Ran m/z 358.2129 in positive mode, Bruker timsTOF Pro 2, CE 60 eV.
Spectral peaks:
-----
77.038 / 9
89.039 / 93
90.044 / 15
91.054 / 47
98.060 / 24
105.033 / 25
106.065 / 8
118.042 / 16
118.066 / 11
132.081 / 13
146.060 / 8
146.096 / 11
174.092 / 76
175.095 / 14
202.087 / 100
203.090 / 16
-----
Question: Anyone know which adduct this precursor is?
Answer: [M+H]+
Question: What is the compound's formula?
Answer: C20H27N3O3
Question: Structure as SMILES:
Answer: O=C1CCCN1Cc1ccc(C(=O)N2CCC(N3CCOCC3)C2)cc1
